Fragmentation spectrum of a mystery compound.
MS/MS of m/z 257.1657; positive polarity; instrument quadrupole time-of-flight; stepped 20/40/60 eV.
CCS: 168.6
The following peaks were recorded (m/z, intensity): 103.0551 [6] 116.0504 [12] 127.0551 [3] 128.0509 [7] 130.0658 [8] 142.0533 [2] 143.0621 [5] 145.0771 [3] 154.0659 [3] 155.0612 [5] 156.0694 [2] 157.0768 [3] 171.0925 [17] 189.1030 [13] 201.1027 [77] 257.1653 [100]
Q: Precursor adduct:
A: [M+H]+
Q: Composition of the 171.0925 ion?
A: C11H11N2+
Q: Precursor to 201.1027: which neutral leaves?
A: C4H8
Q: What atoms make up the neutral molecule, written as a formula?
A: C16H20N2O
Q: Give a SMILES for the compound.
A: C1C(c2cccc(C#N)c2)OCCN1CCC1CC1
